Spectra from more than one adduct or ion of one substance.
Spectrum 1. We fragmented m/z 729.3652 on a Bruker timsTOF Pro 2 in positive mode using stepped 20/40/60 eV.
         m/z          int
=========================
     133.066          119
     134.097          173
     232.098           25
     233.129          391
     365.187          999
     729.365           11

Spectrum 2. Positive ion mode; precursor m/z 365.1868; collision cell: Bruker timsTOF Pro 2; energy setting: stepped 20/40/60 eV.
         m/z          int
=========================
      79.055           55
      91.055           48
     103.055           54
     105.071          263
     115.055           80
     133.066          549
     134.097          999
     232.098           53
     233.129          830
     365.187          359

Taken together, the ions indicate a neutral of 364.1790 from 729.3652 as [2M+H]+; 364.1795 from 365.1868 as [M+H]+.
- What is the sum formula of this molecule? C22H24N2O3
- Major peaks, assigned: from the [2M+H]+ precursor, 365.187 C22H25N2O3+; 233.129 C13H17N2O2+; 134.097 C9H12N+; 133.066 C9H9O+
- Tentative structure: Cc1cccc(N2CC(C(=O)NC3c4ccccc4CC3O)CC2=O)c1C
- Title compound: 1-(2,3-dimethylphenyl)-N-(2-hydroxy-2,3-dihydro-1H-inden-1-yl)-5-oxopyrrolidine-3-carboxamide
